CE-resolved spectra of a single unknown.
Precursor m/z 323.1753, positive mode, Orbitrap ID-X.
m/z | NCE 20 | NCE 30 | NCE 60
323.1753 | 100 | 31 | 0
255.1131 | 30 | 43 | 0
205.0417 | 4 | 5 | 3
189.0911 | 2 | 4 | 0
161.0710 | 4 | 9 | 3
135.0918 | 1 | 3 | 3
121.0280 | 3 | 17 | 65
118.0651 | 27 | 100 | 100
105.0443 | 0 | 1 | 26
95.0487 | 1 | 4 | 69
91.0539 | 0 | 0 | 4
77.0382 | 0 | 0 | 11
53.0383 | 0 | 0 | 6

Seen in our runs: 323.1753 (C20H23N2O2+) tops the low-energy scan, 118.0651 (C8H8N+) tops the high-energy scan.
Question: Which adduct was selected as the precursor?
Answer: [M+H]+
Question: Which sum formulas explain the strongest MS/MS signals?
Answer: 255.1131 C15H15N2O2+, 121.0280 C7H5O2+, 118.0651 C8H8N+, 95.0487 C6H7O+, 77.0382 C6H5+
Question: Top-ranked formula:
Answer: C20H22N2O2
Question: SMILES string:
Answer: CC(=NNC(=O)c1ccc(OC2CCCC2)cc1)c1ccccc1
